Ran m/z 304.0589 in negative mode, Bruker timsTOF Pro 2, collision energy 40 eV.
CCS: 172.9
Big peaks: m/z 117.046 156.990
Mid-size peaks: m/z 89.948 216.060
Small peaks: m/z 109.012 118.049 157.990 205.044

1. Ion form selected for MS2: [M-H]-
2. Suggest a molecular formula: C14H15N3OS2
3. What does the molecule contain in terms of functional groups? amide, thioether, benzene ring
4. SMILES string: CC(Sc1nnc(C2CC2)s1)C(=O)Nc1ccccc1
